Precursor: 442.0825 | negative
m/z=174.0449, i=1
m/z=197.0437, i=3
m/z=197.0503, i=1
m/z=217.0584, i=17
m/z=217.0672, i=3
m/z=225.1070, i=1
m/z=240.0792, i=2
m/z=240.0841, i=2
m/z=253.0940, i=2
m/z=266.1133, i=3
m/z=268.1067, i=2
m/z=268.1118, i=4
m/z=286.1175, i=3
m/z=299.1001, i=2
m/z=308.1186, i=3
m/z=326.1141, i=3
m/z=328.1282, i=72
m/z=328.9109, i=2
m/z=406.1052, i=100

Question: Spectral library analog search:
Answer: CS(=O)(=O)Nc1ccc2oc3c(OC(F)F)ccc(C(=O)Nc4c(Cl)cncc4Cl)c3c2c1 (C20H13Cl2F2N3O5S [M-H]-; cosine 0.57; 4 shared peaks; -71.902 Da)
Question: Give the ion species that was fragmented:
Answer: [M+Cl]-
Question: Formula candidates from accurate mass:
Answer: C14H23ClFN7S2 (+0.5 ppm), C16H20F3N3O4S (+1.1 ppm), C19H22FN3O2S2 (-1.6 ppm), C11H23F2N5O5S2 (+5.5 ppm); 173 CHNOPSFCl formulas within 10 ppm
Question: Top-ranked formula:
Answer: C16H20F3N3O4S
Question: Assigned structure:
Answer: FC(F)(F)c1cc(NC(C)=O)ccc1NC(=O)C1CCCN(S(C)(=O)=O)C1
Question: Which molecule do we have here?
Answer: N-[4-acetamido-2-(trifluoromethyl)phenyl]-1-methanesulfonylpiperidine-3-carboxamide
Question: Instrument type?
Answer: Bruker timsTOF Pro 2
Question: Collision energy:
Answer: 20/40/60 eV combined
Question: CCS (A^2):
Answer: 276.8
